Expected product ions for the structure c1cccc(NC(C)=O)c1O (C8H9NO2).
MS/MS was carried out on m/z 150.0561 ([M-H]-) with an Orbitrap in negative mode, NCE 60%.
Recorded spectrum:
91.018 : 3 / 107.037 : 70 / 108.045 : 100
